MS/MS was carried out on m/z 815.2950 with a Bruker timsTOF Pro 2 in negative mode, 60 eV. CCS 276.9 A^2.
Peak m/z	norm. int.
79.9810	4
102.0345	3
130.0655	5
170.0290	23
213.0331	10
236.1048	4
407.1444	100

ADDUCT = [2M-H]-
FORMULA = C23H24N2O3S
PRECURSOR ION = C46H47N4O6S2-
FRAGMENTS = 213.0331 C8H9N2O3S-, 170.0290 C7H8NO2S-, 130.0655 C9H8N-, 102.0345 C7H4N-, 79.9810 H2NO2S-
SMILES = Cc1ccc(C(NC(=O)c2cc(S(N)(=O)=O)ccc2C)c2ccccc2)cc1C
